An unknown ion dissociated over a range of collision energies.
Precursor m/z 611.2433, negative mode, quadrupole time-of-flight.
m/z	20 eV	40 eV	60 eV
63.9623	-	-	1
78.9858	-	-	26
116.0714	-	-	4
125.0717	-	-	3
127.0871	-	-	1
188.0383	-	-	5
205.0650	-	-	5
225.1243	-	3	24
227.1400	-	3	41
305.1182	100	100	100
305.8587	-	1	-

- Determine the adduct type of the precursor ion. [2M-H]-
- Fragment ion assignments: 227.1400 C11H19N2O3-; 225.1243 C11H17N2O3-; 78.9858 CH3O2S-
- Identify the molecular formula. C12H22N2O5S
- Output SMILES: CC(C)(CNC(=O)C1CCCCN1S(C)(=O)=O)C(=O)O
- Known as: 3-[(1-methanesulfonylpiperidin-2-yl)formamido]-2,2-dimethylpropanoic acid
